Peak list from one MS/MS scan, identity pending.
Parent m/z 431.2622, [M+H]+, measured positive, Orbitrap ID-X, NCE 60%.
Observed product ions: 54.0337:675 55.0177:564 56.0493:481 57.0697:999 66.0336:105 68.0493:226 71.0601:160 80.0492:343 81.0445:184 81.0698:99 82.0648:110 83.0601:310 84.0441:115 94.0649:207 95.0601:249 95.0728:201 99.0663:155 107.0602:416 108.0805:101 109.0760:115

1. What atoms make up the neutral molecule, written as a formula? C19H30N10O2
2. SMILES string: CC(C)(C)n1cc(CN(Cc2cn(CC(=O)O)nn2)Cc2cn(C(C)(C)C)nn2)nn1
3. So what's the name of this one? BTTAA
